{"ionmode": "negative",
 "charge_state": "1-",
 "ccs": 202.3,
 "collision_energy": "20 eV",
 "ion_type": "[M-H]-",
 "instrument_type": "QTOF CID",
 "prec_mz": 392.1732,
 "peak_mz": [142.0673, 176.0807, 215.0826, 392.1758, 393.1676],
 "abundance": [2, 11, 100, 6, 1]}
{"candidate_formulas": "C20H31Cl2F2N (+0.8 ppm), C21H23N5O3 (+1.0 ppm), C12H26F3N5O6 (-7.7 ppm), C13H24FN7O6 (+8.3 ppm); 81 CHNOPSFCl formulas within 10 ppm", "formula": "C21H23N5O3", "precursor_ion": "C21H22N5O3-", "smiles": "CCN1C(=O)COC(C(=O)NCc2cnc3ccccc3c2)C1c1cnn(C)c1", "name": "rac-(2R,3S)-4-ethyl-3-(1-methyl-1H-pyrazol-4-yl)-5-oxo-N-[(quinolin-3-yl)methyl]morpholine-2-carboxamide"}
